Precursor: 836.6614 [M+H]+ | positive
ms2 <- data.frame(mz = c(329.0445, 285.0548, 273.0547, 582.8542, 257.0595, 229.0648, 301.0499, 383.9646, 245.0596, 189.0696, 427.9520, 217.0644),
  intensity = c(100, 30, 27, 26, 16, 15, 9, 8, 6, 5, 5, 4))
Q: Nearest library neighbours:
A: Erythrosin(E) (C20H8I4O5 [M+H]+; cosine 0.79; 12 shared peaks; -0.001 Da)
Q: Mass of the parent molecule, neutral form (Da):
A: 835.6551
Q: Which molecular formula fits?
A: C20H8I4O5
Q: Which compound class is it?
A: 1-benzopyrans
Q: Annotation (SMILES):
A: O=C1OC2(c3ccccc31)c1cc(I)c(O)c(I)c1Oc1c2cc(I)c(O)c1I
Q: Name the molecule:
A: Erythrosin B
Q: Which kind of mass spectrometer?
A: Orbitrap ID-X
Q: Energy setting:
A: 45% (normalized)
